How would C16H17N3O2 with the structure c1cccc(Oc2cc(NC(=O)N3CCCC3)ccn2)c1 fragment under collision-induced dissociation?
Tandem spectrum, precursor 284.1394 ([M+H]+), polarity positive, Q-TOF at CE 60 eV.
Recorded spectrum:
medium [5 to 30%] | 76.0182 [C5H2N+]	98.0601 [C5H8NO+]	104.0500	115.0547	130.0661	140.0497 [C10H6N+]	142.0657 [C10H8N+]	143.0733 [C10H9N+]	167.0606 [C11H7N2+]	184.0633 [C11H8N2O+]	185.0708 [C11H9N2O+]
tall [over 30%] | 77.0386 [C6H5+]	91.0293 [C5H3N2+]	119.0245 [C6H3N2O+]	137.0352 [C6H5N2O2+]	213.0658 [C12H9N2O2+]
CCS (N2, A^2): 170.0
